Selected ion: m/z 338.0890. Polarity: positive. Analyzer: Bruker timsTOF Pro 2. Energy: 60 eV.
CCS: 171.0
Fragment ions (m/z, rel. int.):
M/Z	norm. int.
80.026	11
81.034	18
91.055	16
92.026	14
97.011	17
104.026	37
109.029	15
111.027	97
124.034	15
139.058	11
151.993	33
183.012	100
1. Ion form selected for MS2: [M+H]+
2. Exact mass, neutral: 337.0806
3. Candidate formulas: C16H17ClFN3S (+0.4 ppm), C16H19NO3S2 (+3.2 ppm), C11H17FN3O6P (-6.5 ppm); 80 CHNOPSFCl formulas within 10 ppm
4. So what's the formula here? C16H19NO3S2
5. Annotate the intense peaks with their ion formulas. 183.012 C8H7O3S+, 151.993 C7H4O2S+, 139.058 C8H11S+, 124.034 C7H8S+, 111.027 C6H7S+, 104.026 C7H4O+, 97.011 C5H5S+
6. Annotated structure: Cc1ccc(CC(C)NC(=O)c2ccccc2S(C)(=O)=O)s1
